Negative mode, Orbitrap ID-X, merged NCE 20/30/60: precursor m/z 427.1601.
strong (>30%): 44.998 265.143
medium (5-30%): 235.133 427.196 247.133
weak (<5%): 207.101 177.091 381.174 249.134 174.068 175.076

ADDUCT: [M+HCOO]-
CANDIDATE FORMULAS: C10H23ClF4N8O (-0.1 ppm), C20H25ClF2N2O (-1.2 ppm), C17H32Cl2N2OS (+1.7 ppm), C23H24ClFN2 (+1.8 ppm), C19H26O8 (-2.3 ppm); 47 CHNOPSFCl formulas within 5 ppm
FORMULA: C19H26O8
FRAGMENTS: 265.143 C15H21O4-, 235.133 C14H19O3-, 44.998 CHO2-
CLASS: Sesquiterpenoids
SMILES: C1C(OC(C)=O)C(C)=CC2OC3C(O)C(O)C(C)(C12COC(C)=O)C31CO1
MAIN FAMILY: Magnoliaceae
